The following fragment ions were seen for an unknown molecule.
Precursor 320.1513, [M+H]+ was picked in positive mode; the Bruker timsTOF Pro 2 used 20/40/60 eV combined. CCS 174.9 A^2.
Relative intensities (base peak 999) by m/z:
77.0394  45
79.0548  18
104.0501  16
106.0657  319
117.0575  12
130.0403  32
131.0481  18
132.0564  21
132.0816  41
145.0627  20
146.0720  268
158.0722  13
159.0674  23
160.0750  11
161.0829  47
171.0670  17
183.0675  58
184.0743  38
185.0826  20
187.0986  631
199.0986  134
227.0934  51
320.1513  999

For [M+H]+ the neutral molecule weighs 320.1513 - 1.0073 = 319.1440.
Got 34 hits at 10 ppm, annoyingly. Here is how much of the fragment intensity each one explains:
C15H18FN5O2 -1.3 ppm, 100%
C18H17N5O +2.2 ppm, 100%
C16H22N3O2P -2.9 ppm, 98%
C17H22ClN3O -3.5 ppm, 98%
C15H21N5OS -8.3 ppm, 100%
Tied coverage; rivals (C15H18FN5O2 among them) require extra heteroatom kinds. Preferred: C18H17N5O, +2.2 ppm, RDBE 13.
Candidate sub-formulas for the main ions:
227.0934 C12H11N4O+, loss of C6H7N
199.0986 C11H11N4+, loss of C7H7NO
187.0986 C10H11N4+, loss of C8H7NO
183.0675 C10H7N4+, loss of C8H11NO
161.0829 C8H9N4+, loss of C10H9NO
106.0657 C7H8N+, loss of C11H10N4O
77.0394 C6H5+, loss of C12H13N5O; phenyl
Substructures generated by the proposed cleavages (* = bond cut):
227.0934 *CCC(C(*)=O)N(C)c1ccc2nccnc2n1
199.0986 *CCC(*)N(C)c1ccc2nccnc2n1
187.0986 *CC(*)N(C)c1ccc2nccnc2n1
183.0675 *CC(*)N(C)c1ccc2nccnc2n1
Output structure CN(c1ccc2nccnc2n1)C1CCN(c2ccccc2)C1=O, formula C18H17N5O.
